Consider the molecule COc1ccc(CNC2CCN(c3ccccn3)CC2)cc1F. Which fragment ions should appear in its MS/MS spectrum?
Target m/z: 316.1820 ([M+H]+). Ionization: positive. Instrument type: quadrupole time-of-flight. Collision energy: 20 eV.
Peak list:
107.061:31 121.077:57 139.056:999 161.108:118 316.183:160
